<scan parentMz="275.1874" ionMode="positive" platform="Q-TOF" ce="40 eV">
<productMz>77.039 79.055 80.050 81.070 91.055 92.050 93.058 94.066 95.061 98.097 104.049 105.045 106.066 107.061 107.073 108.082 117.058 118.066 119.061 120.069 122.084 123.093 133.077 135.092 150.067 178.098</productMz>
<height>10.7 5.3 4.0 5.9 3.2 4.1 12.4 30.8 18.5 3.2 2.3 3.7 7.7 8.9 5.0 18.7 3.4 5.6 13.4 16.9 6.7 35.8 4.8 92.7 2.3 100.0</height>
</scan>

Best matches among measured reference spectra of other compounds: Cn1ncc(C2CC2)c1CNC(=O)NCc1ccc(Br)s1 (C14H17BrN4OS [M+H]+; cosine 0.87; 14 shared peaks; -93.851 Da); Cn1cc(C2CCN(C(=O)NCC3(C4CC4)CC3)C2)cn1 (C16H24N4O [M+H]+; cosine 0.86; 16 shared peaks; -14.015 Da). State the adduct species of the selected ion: [M+H]+. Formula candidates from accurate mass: C15H22N4O (+2.8 ppm), C13H27N2O2P (-3.3 ppm), C14H27ClN2O (-3.9 ppm), C10H22F4N4 (+7.5 ppm); 9 CHNOPSFCl formulas within 10 ppm. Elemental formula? C15H22N4O. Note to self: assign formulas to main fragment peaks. 178.098 C9H12N3O+, 135.092 C8H11N2+, 123.093 C7H11N2+, 108.082 C7H10N+, 94.066 C6H8N+. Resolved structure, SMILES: Cn1ncc(C2CC2)c1CNC(=O)NC1C2CCCC21.
